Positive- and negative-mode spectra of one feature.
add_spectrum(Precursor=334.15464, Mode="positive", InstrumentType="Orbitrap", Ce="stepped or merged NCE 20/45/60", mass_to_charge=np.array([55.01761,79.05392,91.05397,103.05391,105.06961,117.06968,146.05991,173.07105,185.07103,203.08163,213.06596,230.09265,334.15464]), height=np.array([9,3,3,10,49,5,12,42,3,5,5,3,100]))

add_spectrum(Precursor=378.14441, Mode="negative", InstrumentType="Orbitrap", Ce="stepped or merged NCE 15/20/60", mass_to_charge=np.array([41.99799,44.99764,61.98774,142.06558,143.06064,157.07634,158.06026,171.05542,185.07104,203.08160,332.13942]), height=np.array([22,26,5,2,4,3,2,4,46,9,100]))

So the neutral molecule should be 333.1474 from 334.15464 as [M+H]+, 333.1462 from 378.14441 as [M+HCOO]-.
Provide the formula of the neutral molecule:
C20H19N3O2
Determine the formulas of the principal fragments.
from the [M+HCOO]- precursor, 332.13942 C20H18N3O2-; 185.07104 C11H9N2O-; 171.05542 C10H7N2O-; 143.06064 C9H7N2-; 41.99799 CNO-
Compound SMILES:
c1cccc(-c2cc(=O)n(CC(=O)NC(C)c3ccccc3)cn2)c1
